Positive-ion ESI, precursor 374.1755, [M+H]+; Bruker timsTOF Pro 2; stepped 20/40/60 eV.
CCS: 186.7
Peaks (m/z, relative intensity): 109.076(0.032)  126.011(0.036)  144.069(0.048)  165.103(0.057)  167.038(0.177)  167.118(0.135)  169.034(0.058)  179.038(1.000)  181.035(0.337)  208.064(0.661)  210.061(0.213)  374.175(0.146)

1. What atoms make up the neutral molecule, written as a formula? C19H24ClN5O
2. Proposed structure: Cn1c(CNCC2CCOC2c2ccnn2CC)nc2cc(Cl)ccc21
